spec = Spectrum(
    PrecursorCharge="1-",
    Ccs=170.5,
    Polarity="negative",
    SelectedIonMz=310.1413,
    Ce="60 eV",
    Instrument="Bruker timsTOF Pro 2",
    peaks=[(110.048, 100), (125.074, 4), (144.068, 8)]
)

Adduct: [M-H]-
Neutral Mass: 311.1481
Candidate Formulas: C14H27ClFNOS (0.0 ppm), C14H21N3O5 (+1.5 ppm), C13H26ClNO5 (-4.4 ppm), C14H24ClF2NO2 (+7.1 ppm); 27 CHNOPSFCl formulas within 10 ppm
Formula: C14H21N3O5
Fragments: 144.068 C6H10NO3-, 110.048 C5H6N2O-
Groups: carboxylic acid; amide; morpholine; pyrazole
Smiles: Cc1nn(C)c(C)c1OCC(=O)N1CCOCC1CC(=O)O
